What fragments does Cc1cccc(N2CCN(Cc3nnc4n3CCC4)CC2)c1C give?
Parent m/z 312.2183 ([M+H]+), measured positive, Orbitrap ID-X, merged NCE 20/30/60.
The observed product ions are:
+++, > 30 %: 70.0649 [C4H8N+]; 203.1541 [C13H19N2+]; 312.2179 [C18H26N5+] | ++, 5–30 %: 132.0805 [C9H10N+]; 145.0884 [C10H11N+]; 160.1118 [C11H14N+]; 188.1306 [C12H16N2+] | +, ≤ 5 %: 42.0338 [C2H4N+]
